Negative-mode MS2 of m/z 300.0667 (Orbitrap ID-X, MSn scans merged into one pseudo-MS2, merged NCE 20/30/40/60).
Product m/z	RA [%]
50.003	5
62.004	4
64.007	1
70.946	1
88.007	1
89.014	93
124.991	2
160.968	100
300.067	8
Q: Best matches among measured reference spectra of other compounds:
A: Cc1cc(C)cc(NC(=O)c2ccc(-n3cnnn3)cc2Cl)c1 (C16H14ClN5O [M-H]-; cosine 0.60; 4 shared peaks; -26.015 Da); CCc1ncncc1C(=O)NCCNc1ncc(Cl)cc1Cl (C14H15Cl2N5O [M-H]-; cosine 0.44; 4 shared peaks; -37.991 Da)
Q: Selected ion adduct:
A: [M-H]-
Q: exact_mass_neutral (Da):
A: 301.0749
Q: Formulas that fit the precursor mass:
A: C12H11N7OS (-2.0 ppm), C13H17Cl2N3O (-3.0 ppm), C9H20NO6PS (-3.1 ppm), C16H12FNO4 (-3.5 ppm), C10H20ClNO5S (-3.6 ppm); 28 CHNOPSFCl formulas within 5 ppm
Q: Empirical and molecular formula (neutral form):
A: C13H17Cl2N3O
Q: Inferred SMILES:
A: O=C(Nc1cc(Cl)nc(Cl)c1)NC1CCCCCC1
